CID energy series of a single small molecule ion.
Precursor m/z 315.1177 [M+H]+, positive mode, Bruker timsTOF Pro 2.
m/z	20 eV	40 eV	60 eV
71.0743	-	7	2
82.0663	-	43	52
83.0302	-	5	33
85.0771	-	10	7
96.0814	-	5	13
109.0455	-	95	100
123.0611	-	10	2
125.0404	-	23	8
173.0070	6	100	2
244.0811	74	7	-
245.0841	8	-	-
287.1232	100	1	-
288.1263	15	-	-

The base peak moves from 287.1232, C13H20FN2O2S+, at the lowest energy to 109.0455, C7H6F+, at the highest.
Can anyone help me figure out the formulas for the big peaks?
287.1232 C13H20FN2O2S+, 244.0811 C11H15FNO2S+, 173.0070 C7H6FO2S+, 109.0455 C7H6F+, 96.0814 C6H10N+, 85.0771 C4H9N2+, 82.0663 C5H8N+
Molecular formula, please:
C14H19FN2O3S
Structure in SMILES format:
CCC1C(=O)NCCCN1S(=O)(=O)c1c(C)cccc1F
